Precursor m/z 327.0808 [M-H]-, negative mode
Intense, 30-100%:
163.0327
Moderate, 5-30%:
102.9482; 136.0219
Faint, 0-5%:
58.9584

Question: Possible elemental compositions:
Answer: C17H16N2O3S (-0.3 ppm), C12H19F2O6P (-2.0 ppm), C11H17N6O2PS (+2.9 ppm); 39 CHNOPSFCl formulas within 5 ppm
Question: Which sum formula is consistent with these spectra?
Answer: C17H16N2O3S
Question: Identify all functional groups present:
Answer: lactone, amide, benzene ring, thiazole
Question: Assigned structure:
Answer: C1C2CC3C1OC(=O)C3C2C(=O)Nc1nc2ccc(C)cc2s1
Question: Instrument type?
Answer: Orbitrap ID-X
Question: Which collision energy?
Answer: 60% (normalized)
